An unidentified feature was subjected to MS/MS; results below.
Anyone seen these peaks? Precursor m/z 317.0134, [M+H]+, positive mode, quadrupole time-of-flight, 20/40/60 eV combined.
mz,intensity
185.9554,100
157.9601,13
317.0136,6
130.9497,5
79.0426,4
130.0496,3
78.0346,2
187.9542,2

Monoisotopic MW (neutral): 316.0059. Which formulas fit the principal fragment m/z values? 185.9554 C6H5BrNO+; 157.9601 C5H5BrN+; 79.0426 C5H5N+. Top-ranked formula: C11H13BrN2O4. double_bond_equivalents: 6. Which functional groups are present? carboxylic acid; amide; morpholine; aryl bromide. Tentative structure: Cn1cc(Br)cc1C(=O)N1CCOC(C(=O)O)C1.
